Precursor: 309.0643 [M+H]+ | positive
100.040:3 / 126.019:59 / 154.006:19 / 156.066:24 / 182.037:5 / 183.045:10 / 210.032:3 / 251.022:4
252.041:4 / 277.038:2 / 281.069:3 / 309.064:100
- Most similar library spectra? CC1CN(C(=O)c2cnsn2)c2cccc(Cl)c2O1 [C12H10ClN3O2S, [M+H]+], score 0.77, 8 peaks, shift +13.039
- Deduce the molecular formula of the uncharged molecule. C14H13ClN2O4
- Product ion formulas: 251.022 C11H8ClN2O3+, 182.037 C9H9ClNO+, 154.006 C7H5ClNO+, 126.019 C5H4NO3+, 100.040 C4H6NO2+
- Write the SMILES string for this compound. COc1cc(C(=O)N2CC(C)Oc3c(Cl)cccc32)on1
- Instrument: Bruker timsTOF Pro 2
- Collision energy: 20 eV
- Collision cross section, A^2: 167.2
